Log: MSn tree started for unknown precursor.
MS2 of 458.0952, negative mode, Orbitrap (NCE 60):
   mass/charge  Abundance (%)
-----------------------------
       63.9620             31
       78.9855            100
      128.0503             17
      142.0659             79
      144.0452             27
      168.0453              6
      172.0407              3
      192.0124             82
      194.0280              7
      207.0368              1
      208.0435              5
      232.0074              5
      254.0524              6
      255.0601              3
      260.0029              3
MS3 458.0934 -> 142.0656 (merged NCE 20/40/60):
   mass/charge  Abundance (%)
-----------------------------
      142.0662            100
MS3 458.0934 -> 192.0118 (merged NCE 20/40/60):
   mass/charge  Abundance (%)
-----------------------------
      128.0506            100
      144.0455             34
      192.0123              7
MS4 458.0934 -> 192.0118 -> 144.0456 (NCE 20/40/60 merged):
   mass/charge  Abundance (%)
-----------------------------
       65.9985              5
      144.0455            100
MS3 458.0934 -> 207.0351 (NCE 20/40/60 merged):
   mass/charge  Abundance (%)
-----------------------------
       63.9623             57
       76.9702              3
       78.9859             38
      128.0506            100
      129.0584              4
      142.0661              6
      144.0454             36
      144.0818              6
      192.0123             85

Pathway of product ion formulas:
C22H21ClN3O4S- -(C13H15ClN2O2)-> C9H6NO2S- -(OS)-> C9H6NO-
Ion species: [M-H]-
Elemental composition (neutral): C22H22ClN3O4S
Can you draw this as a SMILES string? O=C(CS(=O)(=O)c1cn(CC(=O)N2CCCC2)c2ccccc12)Nc1cccc(Cl)c1
